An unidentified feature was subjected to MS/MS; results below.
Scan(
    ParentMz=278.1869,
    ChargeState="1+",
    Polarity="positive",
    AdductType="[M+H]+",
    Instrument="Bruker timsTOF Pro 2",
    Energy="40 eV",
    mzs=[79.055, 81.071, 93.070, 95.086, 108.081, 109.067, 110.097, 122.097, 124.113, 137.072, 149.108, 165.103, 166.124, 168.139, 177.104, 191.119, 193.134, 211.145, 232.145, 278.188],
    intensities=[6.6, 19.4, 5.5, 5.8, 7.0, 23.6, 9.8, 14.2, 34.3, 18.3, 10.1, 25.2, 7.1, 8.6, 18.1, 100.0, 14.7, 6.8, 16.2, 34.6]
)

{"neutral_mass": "277.1790", "precursor_ion": "C15H24N3O2+", "fragments": "191.119 C11H15N2O+; 165.103 C9H13N2O+; 124.113 C8H14N+", "formula": "C15H23N3O2", "rdbe": "6", "groups": "alcohol, tertiary amine, pyrrolidine", "smiles": "OCCCN1CC2CCCC2(c2nnc(C3CC3)o2)C1", "name": "rac-3-[(3aR,6aR)-3a-(5-cyclopropyl-1,3,4-oxadiazol-2-yl)-octahydrocyclopenta[c]pyrrol-2-yl]propan-1-ol"}
